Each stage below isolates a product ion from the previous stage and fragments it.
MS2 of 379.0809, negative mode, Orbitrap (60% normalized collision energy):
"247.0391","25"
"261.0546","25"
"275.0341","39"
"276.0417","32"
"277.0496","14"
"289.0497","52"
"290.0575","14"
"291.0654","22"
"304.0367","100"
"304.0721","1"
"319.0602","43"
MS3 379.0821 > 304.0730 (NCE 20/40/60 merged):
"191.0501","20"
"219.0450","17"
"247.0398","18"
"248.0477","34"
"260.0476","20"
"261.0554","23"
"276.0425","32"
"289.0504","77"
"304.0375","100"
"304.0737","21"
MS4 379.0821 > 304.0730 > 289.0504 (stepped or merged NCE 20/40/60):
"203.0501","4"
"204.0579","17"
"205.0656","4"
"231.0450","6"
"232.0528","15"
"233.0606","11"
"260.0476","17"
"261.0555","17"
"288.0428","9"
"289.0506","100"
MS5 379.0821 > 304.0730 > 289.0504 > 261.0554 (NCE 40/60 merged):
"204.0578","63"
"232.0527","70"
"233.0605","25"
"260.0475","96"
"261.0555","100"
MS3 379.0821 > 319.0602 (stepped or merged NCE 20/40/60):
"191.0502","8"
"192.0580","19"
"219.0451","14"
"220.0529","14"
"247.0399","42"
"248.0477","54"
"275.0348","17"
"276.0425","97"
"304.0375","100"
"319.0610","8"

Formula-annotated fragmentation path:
C21H15O7- -(C2H3O3)-> C19H12O4- -(CH3)-> C18H9O4- -(CO)-> C17H9O3-
C21H15O7- -(C2H4O2)-> C19H11O5-
Adduct: [M-H]-
Formula: C21H16O7
Class: Lignans, neolignans and related compounds / Arylnaphthalene lignans
Smiles: COc1cc2c(O)c3c(c(-c4ccc5c(c4)OCO5)c2cc1OC)C(=O)OC3
Name: Diphyllin
